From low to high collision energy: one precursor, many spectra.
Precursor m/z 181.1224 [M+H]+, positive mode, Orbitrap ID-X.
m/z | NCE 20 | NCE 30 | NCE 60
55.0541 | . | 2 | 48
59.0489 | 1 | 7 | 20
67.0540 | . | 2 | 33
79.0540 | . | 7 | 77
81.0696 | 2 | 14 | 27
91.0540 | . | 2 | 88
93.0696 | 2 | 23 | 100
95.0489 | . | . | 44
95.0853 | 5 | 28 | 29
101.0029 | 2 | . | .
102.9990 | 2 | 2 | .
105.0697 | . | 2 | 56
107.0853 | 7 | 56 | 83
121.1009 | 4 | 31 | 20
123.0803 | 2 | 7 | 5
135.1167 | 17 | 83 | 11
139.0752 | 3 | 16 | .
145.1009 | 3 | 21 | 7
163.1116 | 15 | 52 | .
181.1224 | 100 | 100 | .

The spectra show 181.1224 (C11H17O2+) as the strongest signal at low energy, with 93.0696 (C7H9+) taking its place at high energy.
Which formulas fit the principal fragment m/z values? 163.1116 C11H15O+; 145.1009 C11H13+; 139.0752 C8H11O2+; 135.1167 C10H15+; 121.1009 C9H13+; 107.0853 C8H11+; 105.0697 C8H9+; 95.0853 C7H11+
From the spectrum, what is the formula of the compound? C11H16O2
Structure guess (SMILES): CC1(C)CCCC2(C)OC(=O)C=C12
Compound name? Dihydroactinidiolide
